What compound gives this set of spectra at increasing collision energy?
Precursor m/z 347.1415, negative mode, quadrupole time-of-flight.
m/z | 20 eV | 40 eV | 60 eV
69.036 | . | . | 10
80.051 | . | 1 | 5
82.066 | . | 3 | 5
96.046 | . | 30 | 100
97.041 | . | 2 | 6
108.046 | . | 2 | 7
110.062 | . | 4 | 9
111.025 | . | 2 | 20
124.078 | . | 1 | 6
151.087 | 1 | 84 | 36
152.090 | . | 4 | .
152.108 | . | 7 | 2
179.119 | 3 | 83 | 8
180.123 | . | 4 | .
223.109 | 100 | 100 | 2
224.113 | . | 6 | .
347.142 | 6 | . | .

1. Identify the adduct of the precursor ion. [M-H]-
2. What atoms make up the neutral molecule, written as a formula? C18H21FN2O4
3. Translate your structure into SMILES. O=C(O)C1CCC(C(=O)N2CCOc3ccc(F)cc3C2)N1C1CC1
